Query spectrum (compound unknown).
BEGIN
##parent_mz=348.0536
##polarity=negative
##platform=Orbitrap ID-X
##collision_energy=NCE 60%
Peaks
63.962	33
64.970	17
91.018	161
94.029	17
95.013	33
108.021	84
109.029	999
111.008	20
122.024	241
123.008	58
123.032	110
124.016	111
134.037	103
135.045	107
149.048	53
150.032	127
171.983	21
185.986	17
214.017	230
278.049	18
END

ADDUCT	[M-H]-
FORMULA	C16H15NO6S
GROUPS	carboxylic acid, sulfonamide, benzene ring
SMILES	O=C(O)c1ccc(CNS(=O)(=O)c2ccc3c(c2)OCCO3)cc1
